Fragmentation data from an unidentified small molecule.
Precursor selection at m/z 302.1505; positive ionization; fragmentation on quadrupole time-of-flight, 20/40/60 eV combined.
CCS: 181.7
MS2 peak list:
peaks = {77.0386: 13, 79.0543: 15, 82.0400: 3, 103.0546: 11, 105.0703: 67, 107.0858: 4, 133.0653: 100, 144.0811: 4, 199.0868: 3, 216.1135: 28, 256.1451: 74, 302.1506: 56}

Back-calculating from [M+H]+, 302.1505 - 1.0073 yields a neutral mass of 301.1432 Da.
30 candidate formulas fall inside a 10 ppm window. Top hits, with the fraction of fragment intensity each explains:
C9H19N9OS -0.3 ppm, 66%
C16H19N3O3 +1.9 ppm, 100%
C10H20N7O2P +5.4 ppm, 76%
C9H16FN9O2 +7.1 ppm, 77%
C16H19N3O3 (+1.9 ppm, RDBE 9) gives the best fit to the product ions.
Fragment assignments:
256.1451 C15H18N3O+, loss of formic acid (or H2O + CO) (CH2O2)
216.1135 C12H14N3O+, loss of C4H6O2
133.0653 C9H9O+, loss of C7H11N3O2
107.0858 C8H11+, loss of C8H9N3O3
105.0703 C8H9+, loss of C8H11N3O3
103.0546 C8H7+, loss of C8H13N3O3
77.0386 C6H5+, loss of C10H15N3O3; phenyl
Annotation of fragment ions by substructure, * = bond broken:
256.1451 *C(C)(C)n1cc(NC(=O)c2cc(C)cc(C)c2)cn1
216.1135 *n1cc(NC(=O)c2cc(C)cc(C)c2)cn1
133.0653 *C(=O)c1cc(C)cc(C)c1
107.0858 *c1cc(C)cc(C)c1
It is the C16H19N3O3 compound drawn as Cc1cc(C)cc(C(=O)Nc2cnn(C(C)(C)C(=O)O)c2)c1.
